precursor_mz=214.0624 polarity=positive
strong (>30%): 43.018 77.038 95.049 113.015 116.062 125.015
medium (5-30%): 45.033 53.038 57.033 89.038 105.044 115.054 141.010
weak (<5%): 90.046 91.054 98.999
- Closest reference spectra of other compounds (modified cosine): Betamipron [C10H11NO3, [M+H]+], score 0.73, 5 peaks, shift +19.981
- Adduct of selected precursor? [M+H]+
- What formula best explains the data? C10H12ClNO2
- Note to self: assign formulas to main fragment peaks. 141.010 C7H6ClO+; 125.015 C7H6Cl+; 116.062 C9H8+; 115.054 C9H7+; 113.015 C6H6Cl+; 77.038 C6H5+; 57.033 C3H5O+
- What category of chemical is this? Carboxylic acids and derivatives
- SMILES: CCC(N)(C(=O)O)c1cccc(Cl)c1
- MS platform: Orbitrap ID-X
- CE: NCE 60
